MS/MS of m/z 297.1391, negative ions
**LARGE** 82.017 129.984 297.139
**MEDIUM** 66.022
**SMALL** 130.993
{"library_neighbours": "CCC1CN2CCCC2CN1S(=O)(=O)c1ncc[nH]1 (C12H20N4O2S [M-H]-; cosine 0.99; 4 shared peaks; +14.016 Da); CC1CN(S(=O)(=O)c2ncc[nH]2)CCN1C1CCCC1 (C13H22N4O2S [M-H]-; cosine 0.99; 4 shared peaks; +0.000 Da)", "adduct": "[M-H]-", "neutral_mass": "298.1463", "candidate_formulas": "C13H22N4O2S (+0.1 ppm), C13H19F5N2 (-1.6 ppm), C14H23N2O3P (+5.9 ppm), C10H24Cl2N6 (+8.1 ppm), C9H22N4O7 (-8.3 ppm); 27 CHNOPSFCl formulas within 10 ppm", "formula": "C13H22N4O2S", "precursor_ion": "C13H21N4O2S-", "name": "2-({3-ethyl-octahydro-1H-pyrido[1,2-a]pyrazin-2-yl}sulfonyl)-1H-imidazole", "smiles": "CCC1CN2CCCCC2CN1S(=O)(=O)c1ncc[nH]1", "instrument": "Bruker timsTOF Pro 2", "collision_energy": "40 eV", "ccs": "167.3"}
